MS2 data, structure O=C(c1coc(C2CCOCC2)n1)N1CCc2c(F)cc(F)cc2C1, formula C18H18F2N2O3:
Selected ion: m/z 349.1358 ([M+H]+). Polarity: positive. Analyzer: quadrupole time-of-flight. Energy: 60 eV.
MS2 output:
152.0705;332 C8H10NO2+
150.0557;674
134.0603;356 C8H8NO+
122.0603;761 C7H8NO+
120.0447;221 C7H6NO+
106.0655;476 C7H8N+
104.0504;187
96.0808;261 C6H10N+
94.0656;1000 C6H8N+
93.0580;278
91.0544;198 C7H7+
81.0579;144 C5H7N+
80.0501;280
79.0547;407
77.0390;540 C6H5+
67.0549;186 C5H7+
